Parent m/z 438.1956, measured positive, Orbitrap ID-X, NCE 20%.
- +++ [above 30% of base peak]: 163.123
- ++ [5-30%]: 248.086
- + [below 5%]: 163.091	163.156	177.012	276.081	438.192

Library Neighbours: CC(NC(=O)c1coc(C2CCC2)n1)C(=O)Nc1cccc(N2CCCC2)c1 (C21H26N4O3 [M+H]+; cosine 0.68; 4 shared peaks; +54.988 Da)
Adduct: [M+H]+
Formula: C23H27N5O2S
Smiles: CCCC(NC(=O)c1cnc2snc(C)c2c1)C(=O)Nc1cccc(N2CCCC2)c1
